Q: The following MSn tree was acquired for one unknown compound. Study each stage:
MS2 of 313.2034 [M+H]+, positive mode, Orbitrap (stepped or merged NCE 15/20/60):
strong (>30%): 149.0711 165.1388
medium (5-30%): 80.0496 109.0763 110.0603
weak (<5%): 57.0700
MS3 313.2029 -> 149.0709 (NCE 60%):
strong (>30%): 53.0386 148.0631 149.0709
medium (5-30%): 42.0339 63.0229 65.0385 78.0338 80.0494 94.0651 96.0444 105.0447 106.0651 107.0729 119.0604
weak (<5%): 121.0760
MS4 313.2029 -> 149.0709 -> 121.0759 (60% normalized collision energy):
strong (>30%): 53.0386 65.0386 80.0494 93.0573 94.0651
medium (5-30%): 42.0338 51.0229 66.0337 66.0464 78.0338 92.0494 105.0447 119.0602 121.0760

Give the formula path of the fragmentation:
C18H25N4O+ -(C10H16N2)-> C8H9N2O+ -(CO)-> C7H9N2+
1. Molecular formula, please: C18H24N4O
2. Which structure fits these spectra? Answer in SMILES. Cc1cc(NC(=O)N(Cc2ccccn2)CC(C)C)cc(C)n1
